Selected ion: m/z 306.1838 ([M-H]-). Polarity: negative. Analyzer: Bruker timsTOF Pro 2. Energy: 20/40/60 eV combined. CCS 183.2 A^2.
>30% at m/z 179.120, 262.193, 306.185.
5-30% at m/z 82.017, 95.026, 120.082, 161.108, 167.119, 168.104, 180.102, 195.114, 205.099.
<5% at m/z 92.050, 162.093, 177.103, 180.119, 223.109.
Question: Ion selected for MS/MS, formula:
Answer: C16H24N3O3-
Question: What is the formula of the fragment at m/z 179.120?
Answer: C10H15N2O-
Question: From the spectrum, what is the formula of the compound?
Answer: C16H25N3O3
Question: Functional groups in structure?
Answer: carboxylic acid, tertiary amine, pyrrolidine
Question: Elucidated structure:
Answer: CC(C)Cc1noc(CN2C(C(=O)O)CC3CCCCC32)n1
